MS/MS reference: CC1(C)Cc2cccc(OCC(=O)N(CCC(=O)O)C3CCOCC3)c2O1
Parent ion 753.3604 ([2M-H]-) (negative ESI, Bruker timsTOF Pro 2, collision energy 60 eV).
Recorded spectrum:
- STRONG: 163.076 [C10H11O2-]; 304.156 [C17H22NO4-]; 246.113 [C14H16NO3-]
- MEDIUM: 246.149 [C15H20NO2-]; 172.098 [C8H14NO3-]; 376.176 [C20H26NO6-]
- WEAK: 119.049 [C8H7O-]; 204.103 [C12H14NO2-]
CCS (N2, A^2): 273.4
